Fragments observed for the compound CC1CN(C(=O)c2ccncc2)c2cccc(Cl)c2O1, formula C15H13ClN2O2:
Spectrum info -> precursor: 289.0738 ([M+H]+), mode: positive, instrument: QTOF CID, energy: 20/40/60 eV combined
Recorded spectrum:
mz 78.034 rel_int 57; mz 79.042 rel_int 1000; mz 106.029 rel_int 65; mz 107.036 rel_int 39; mz 154.006 rel_int 55; mz 183.047 rel_int 60; mz 210.079 rel_int 26; mz 219.032 rel_int 27; mz 225.103 rel_int 70; mz 247.027 rel_int 39; mz 261.080 rel_int 65; mz 289.075 rel_int 948
